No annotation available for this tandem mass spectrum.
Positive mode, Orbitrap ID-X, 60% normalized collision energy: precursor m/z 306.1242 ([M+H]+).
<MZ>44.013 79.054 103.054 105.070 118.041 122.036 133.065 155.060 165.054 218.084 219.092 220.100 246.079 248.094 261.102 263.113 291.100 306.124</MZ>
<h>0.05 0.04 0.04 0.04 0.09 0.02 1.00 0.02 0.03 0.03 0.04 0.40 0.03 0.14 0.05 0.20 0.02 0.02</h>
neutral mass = 305.1164
precursor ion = C18H16N3O2+
formula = C18H15N3O2
rdbe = 13
groups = amide, methoxy, benzene ring, pyrimidine
smiles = n1c(-c2ccc(OC)cc2)ccnc1-c1ccc(C(N)=O)cc1
